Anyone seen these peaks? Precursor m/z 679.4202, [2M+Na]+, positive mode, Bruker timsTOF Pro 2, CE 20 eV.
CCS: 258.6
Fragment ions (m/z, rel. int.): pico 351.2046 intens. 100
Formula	C20H28N2O2
Fragments	351.2046 C20H28N2NaO2+
